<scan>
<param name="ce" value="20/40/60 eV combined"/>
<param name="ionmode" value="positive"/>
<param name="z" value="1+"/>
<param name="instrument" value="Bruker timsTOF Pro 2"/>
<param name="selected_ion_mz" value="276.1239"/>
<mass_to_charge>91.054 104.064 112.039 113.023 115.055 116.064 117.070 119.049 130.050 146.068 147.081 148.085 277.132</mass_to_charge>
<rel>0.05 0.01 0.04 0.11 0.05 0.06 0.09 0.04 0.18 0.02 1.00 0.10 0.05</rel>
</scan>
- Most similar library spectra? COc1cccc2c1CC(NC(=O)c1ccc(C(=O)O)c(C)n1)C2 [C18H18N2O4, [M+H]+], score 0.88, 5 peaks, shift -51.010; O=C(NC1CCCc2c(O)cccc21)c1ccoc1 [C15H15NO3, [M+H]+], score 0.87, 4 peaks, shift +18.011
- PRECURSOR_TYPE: [M+H]+
- Which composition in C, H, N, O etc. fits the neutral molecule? C15H17NO4
- Which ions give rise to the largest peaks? 147.081 C10H11O+, 130.050 C5H8NO3+, 117.070 C9H9+, 113.023 C5H5O3+, 91.054 C7H7+
- Which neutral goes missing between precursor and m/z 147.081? C5H7NO3
- Can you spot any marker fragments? 91.054 = benzyl/tropylium
- Double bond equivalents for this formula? 8
- Does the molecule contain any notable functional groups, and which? carboxylic acid; amide; methoxy; benzene ring
- Candidate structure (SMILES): COc1cccc2c1CCC2NC(=O)C1(C(=O)O)CC1
